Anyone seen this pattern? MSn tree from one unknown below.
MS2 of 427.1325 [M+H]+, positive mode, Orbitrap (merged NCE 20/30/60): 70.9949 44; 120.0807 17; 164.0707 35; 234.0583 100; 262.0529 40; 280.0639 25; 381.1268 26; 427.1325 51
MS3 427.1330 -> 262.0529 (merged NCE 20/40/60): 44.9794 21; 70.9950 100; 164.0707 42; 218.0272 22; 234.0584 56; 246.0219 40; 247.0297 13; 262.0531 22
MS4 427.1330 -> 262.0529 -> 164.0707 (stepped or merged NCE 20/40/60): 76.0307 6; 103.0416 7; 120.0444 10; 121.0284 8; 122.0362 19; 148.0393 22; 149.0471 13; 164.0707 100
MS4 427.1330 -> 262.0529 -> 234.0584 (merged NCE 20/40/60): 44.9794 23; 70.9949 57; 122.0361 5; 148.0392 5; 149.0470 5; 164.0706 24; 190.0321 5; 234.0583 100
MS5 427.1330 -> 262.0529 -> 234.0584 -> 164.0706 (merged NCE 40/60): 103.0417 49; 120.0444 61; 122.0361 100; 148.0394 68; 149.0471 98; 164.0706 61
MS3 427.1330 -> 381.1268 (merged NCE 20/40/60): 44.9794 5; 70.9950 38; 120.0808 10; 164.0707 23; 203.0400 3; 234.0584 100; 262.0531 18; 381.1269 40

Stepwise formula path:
C22H23N2O5S+ -(C9H11NO2)-> C13H12NO3S+ -(C4H2OS)-> C9H10NO2+
C22H23N2O5S+ -(C9H11NO2)-> C13H12NO3S+ -(CO)-> C12H12NO2S+ -(C3H2S)-> C9H10NO2+
C22H23N2O5S+ -(CH2O2)-> C21H21N2O3S+
{"formula": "C22H22N2O5S", "smiles": "COc1ccc(-c2nc(CC(=O)NC(Cc3ccccc3)C(=O)O)cs2)cc1OC"}
